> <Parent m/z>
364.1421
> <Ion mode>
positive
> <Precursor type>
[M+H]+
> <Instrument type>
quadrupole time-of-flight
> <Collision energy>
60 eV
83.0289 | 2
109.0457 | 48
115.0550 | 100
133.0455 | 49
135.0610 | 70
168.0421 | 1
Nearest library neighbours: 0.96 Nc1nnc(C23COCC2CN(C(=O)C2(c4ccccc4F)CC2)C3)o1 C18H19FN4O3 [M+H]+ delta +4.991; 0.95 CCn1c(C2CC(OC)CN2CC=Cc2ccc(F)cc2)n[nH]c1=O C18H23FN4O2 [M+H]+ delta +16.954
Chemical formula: C16H18FN5O4
Formula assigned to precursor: C16H19FN5O4+
Fragment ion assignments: 135.0610 C9H8F+; 133.0455 C9H6F+; 109.0457 C7H6F+
Which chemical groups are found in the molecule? amide; nitro; benzene ring; pyrazole; aryl fluoride
Give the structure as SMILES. CCc1[nH]nc(C(=O)NCC(Cc2ccc(F)cc2)C(N)=O)c1[N+](=O)[O-]
Name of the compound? 3-[(5-ethyl-4-nitro-1H-pyrazol-3-yl)formamido]-2-[(4-fluorophenyl)methyl]propanamide
